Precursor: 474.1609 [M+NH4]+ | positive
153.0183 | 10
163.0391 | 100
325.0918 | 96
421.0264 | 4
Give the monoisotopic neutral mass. 456.1268
Which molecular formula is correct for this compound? C20H24O12
Give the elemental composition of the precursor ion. C20H28NO12+
Annotated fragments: 325.0918 C15H17O8+; 163.0391 C9H7O3+; 153.0183 C7H5O4+
Neutral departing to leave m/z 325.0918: C5H11NO4
RDB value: 9
NP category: Shikimates and Phenylpropanoids; Coumarins; Simple coumarins
Annotation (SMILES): O=c1ccc2ccc(OC3OC(COC4OCC(O)(CO)C4O)C(O)C(O)C3O)cc2o1
Putative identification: apiosylskimmin
Literature-reported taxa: Phlojodicarpus villosus, Angelica pubescens, Angelica decursiva
MS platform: Orbitrap ID-X
Which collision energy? 20% (normalized)
